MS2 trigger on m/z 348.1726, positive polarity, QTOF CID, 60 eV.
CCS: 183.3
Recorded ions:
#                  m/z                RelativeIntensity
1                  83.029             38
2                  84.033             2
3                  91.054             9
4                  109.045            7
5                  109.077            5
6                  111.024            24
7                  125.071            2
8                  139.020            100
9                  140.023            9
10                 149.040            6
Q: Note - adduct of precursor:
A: [M+H]+
Q: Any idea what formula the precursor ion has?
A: C18H23FN3O3+
Q: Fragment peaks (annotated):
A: 149.040 C9H6FO+; 139.020 C7H4FO2+; 111.024 C6H4FO+; 109.045 C7H6F+; 91.054 C7H7+; 83.029 C5H4F+
Q: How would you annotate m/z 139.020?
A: C7H4FO2+
Q: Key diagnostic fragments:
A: 109.045 = fluorobenzyl
Q: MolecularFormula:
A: C18H22FN3O3
Q: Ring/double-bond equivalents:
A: 9
Q: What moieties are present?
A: amide; benzene ring; pyrazole; aryl fluoride
Q: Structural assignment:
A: CCOc1c(F)cccc1C(=O)NC1CCOC1c1cnn(C)c1C
